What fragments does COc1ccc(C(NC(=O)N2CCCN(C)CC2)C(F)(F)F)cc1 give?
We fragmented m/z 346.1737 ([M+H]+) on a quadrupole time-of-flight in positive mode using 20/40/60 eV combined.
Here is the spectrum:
**Intense, > 30 %** 115.1238 [C6H15N2+]
**Moderate, 5–30 %** 72.0812 [C4H10N+]; 87.0920 [C4H11N2+]; 189.0529 [C9H8F3O+]
**Faint, ≤ 5 %** 113.0719 [C5H9N2O+]; 139.0561
Collision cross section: 180.0
